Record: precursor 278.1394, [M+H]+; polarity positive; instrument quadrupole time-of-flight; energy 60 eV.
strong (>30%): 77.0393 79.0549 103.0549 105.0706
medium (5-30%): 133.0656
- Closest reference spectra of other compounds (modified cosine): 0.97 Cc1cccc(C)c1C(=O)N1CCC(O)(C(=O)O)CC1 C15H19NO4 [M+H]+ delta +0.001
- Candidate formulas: C15H19NO4 (+2.6 ppm), C13H16FN5O (-6.4 ppm), C10H19F4NO3 (+7.3 ppm), C8H16FN7O3 (+8.1 ppm), C15H20ClN3 (-8.8 ppm); 16 CHNOPSFCl formulas within 10 ppm
- Neutral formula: C15H19NO4
- What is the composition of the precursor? C15H20NO4+
- Rings/DBs: 7
- Structure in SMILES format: Cc1ccc(C(=O)N2CCC(O)(C(=O)O)CC2)c(C)c1
